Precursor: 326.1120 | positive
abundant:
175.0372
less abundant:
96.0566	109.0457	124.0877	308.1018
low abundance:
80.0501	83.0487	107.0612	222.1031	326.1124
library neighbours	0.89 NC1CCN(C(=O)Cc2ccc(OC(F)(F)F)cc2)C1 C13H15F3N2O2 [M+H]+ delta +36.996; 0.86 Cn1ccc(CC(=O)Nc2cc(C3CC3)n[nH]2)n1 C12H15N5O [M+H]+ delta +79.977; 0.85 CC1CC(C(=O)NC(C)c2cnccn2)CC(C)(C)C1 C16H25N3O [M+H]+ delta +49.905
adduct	[M+H]+
formula	C15H14F3N3O2
groups	amide; benzene ring; pyrazole; trifluoromethyl
name	N-(3-cyclopropyl-1H-pyrazol-5-yl)-2-[3-(trifluoromethoxy)phenyl]acetamide
smiles	O=C(Cc1cccc(OC(F)(F)F)c1)Nc1cc(C2CC2)n[nH]1
instrument	Bruker timsTOF Pro 2
collision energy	40 eV
ccs	175.5
